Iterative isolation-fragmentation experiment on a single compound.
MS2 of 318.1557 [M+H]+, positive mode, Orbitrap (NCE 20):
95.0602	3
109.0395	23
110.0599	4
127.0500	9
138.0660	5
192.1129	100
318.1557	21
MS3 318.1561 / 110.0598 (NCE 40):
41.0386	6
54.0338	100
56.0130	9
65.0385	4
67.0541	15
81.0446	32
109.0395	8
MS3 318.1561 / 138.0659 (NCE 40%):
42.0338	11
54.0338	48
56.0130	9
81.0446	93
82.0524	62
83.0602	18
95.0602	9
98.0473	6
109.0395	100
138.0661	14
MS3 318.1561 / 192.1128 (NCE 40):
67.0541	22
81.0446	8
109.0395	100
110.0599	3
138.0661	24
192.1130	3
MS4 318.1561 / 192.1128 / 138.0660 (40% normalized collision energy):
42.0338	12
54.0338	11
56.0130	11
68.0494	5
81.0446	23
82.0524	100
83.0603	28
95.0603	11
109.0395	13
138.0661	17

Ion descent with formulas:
C15H20N5O3+, minus C9H12N4O2 gives C6H8NO+
C15H20N5O3+, minus C9H12N2O2 gives C6H8N3O+
C15H20N5O3+, minus C5H6N2O2 gives C10H14N3O+, minus C4H6 gives C6H8N3O+
Formula: C15H19N5O3
Smiles: n1cc(C(=O)N2CCC(Oc3ncc(OC)cn3)CC2)n(C)c1
